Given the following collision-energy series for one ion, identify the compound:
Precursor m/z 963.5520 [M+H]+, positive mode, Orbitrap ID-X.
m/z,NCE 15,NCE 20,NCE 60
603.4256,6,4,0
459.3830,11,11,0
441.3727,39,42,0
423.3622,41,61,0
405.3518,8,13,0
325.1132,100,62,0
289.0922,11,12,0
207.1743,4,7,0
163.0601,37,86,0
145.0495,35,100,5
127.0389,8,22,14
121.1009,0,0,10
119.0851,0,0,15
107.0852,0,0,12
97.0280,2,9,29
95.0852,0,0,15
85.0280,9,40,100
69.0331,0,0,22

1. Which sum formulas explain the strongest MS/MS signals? 459.3830 C30H51O3+, 441.3727 C30H49O2+, 423.3622 C30H47O+, 163.0601 C6H11O5+, 145.0495 C6H9O4+, 127.0389 C6H7O3+, 121.1009 C9H13+, 119.0851 C9H11+
2. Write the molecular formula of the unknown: C48H82O19
3. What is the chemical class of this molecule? Steroids and steroid derivatives
4. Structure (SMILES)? CC(CCC(OC1OC(COC2OC(CO)C(O)C(O)C2O)C(O)C(O)C1OC1OC(CO)C(O)C(O)C1O)C(C)(C)O)C1CCC2(C)C3CC=C4C(CCC(O)C4(C)C)C3(C)C(O)CC12C
5. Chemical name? Mogroside III A1
